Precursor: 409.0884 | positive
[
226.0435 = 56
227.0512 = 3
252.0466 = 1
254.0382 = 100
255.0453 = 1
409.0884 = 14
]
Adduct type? [M+H]+. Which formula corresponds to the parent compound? C21H17ClN4OS. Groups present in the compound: amide, benzene ring, pyridine, thiophene, aryl chloride. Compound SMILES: Nc1c(C(=O)NCCc2ccc(Cl)cc2)sc2nc(-c3ccncc3)ccc12. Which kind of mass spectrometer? Orbitrap ID-X. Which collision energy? 45% (normalized).
